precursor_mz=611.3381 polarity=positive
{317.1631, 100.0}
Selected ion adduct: [2M+Na]+
neutral_monoisotopic_mass: 294.1744
Candidate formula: C16H23FN2O2
Instrument: Bruker timsTOF Pro 2
Energy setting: 20 eV
Collision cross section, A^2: 249.6
